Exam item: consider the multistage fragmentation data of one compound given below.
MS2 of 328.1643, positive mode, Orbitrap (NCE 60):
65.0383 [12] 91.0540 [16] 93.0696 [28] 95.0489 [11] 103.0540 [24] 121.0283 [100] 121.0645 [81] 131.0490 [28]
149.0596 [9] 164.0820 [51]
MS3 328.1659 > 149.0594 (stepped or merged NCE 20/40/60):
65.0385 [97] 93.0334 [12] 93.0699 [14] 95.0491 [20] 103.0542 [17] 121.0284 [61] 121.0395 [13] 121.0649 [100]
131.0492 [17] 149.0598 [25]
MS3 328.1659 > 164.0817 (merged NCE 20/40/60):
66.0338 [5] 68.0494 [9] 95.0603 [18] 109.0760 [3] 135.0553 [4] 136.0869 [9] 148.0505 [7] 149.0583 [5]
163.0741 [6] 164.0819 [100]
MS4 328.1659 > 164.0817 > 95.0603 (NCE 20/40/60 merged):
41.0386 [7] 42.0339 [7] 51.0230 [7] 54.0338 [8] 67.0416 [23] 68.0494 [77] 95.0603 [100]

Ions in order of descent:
C18H22N3O3+ -(C9H13N3O)-> C9H9O2+
C18H22N3O3+ -(C10H12O2)-> C8H10N3O+ -(C3H3NO)-> C5H7N2+
{"adduct": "[M+H]+", "formula": "C18H21N3O3", "smiles": "CCOc1ccccc1C(=O)N1CCN(C)c2nc(OC)ccc21"}
